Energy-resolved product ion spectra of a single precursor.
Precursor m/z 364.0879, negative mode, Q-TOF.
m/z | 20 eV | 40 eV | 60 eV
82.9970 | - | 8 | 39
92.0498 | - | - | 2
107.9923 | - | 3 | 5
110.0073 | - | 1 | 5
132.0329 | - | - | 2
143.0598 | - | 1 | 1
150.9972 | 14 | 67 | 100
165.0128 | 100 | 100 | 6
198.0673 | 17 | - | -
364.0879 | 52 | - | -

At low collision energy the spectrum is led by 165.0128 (C7H5N2OS-); at high energy, 150.9972 (C6H3N2OS-) takes over.
Question: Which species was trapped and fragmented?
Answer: [M-H]-
Question: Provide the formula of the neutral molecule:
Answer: C18H15N5O2S
Question: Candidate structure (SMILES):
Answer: O=C(Cn1cnc2sccc2c1=O)NCc1cnn(-c2ccccc2)c1
